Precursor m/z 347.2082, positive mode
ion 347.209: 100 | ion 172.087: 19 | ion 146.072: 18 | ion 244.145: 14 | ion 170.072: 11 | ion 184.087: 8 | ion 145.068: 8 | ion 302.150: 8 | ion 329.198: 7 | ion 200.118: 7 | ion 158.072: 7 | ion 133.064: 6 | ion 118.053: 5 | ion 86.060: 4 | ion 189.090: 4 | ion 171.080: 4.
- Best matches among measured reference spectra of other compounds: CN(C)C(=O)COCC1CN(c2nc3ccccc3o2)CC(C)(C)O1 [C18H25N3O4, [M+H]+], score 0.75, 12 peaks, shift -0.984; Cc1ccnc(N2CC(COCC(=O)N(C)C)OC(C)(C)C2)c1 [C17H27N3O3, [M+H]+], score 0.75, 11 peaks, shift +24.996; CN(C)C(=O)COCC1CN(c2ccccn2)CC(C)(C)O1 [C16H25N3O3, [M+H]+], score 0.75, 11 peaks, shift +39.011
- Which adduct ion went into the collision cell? [M+H]+
- MolecularFormula: C18H26N4O3
- Formula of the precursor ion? C18H27N4O3+
- Fragment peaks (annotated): 329.198 C18H25N4O2+; 302.150 C16H20N3O3+; 244.145 C14H18N3O+; 200.118 C12H14N3+; 184.087 C11H10N3+; 172.087 C10H10N3+; 170.072 C10H8N3+; 146.072 C8H8N3+
- Which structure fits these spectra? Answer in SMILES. CN(C)C(=O)COCC1CN(c2nc3ccccc3[nH]2)CC(C)(C)O1
- Proposed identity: 2-{[4-(1H-1,3-benzodiazol-2-yl)-6,6-dimethylmorpholin-2-yl]methoxy}-N,N-dimethylacetamide
- MS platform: Bruker timsTOF Pro 2
- Collision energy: stepped 20/40/60 eV
- CCS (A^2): 181.6
